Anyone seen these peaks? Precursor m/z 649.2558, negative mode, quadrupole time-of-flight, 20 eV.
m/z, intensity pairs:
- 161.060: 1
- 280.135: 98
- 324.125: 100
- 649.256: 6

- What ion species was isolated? [2M-H]-
- Neutral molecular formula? C19H19NO4
- SMILES: Cc1cc2c(cc1C)C(C(=O)Nc1cccc(CC(=O)O)c1)CO2
